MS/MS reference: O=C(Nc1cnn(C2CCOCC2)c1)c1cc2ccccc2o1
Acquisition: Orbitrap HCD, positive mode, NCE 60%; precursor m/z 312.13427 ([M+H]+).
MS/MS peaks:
Mz 145.02792 | int 100 / Mz 67.05376 | int 35 / Mz 55.05387 | int 23 / Mz 43.01759 | int 18 / Mz 57.06949 | int 16 / Mz 82.03947 | int 11 / Mz 228.07652 | int 9 / Mz 110.03434 | int 7 / Mz 41.03833 | int 7 / Mz 91.05376 | int 6 / Mz 212.05779 | int 6 / Mz 119.04861 | int 6 / Mz 85.06424 | int 4 / Mz 89.03810 | int 3 / Mz 65.03812 | int 3 / Mz 57.03313 | int 3 / Mz 185.07042 | int 2
